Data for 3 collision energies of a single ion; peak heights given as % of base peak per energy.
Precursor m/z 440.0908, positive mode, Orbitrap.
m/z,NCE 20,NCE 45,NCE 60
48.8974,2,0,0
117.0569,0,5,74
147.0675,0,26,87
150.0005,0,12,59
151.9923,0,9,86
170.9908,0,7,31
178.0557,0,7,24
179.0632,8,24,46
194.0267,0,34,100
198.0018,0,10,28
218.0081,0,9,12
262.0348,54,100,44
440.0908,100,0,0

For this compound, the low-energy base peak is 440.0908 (C19H20F2N3O3S2+) and the high-energy base peak is 194.0267 (C9H8NO2S+).
- Which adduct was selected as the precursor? [M+H]+
- Which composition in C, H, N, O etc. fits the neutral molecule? C19H19F2N3O3S2
- Can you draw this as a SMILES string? Cc1nn(CCNC(=O)c2ccccc2S(=O)(=O)C(F)F)c(C)c1-c1ccsc1
- What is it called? 2-difluoromethanesulfonyl-N-{2-[3,5-dimethyl-4-(thiophen-3-yl)-1H-pyrazol-1-yl]ethyl}benzamide
